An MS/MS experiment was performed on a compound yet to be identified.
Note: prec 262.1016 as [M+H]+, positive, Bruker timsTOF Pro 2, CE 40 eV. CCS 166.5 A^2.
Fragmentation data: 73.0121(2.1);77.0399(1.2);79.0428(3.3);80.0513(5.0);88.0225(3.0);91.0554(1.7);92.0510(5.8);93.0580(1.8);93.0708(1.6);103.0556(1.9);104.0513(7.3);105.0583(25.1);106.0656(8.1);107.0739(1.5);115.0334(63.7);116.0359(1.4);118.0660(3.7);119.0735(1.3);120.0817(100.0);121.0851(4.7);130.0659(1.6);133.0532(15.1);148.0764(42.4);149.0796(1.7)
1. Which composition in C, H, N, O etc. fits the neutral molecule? C13H15N3OS
2. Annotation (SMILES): c1(C)csc(NC(=O)CC(C)c2ccncc2)n1
